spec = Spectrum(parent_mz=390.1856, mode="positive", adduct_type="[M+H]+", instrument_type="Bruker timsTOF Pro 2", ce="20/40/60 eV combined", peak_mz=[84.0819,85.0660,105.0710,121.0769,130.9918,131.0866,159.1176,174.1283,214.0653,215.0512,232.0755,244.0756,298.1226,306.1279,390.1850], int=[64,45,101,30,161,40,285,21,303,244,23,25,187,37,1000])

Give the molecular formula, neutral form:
C20H27N3O3S
Top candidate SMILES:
Cc1ccc(C2CCCCN2S(=O)(=O)c2cnn(C3CCOCC3)c2)cc1
